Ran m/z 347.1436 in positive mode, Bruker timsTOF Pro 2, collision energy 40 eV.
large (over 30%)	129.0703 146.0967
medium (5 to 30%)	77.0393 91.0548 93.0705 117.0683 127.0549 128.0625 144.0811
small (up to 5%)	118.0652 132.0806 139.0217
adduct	[M+H]+
formula	C18H22N2O3S
fragments	146.0967 C10H12N+, 129.0703 C10H9+, 128.0625 C10H8+
smiles	COc1ccc(C)cc1S(=O)(=O)NC1CNCC1c1ccccc1
name	rac-2-methoxy-5-methyl-N-[(3R,4S)-4-phenylpyrrolidin-3-yl]benzene-1-sulfonamide
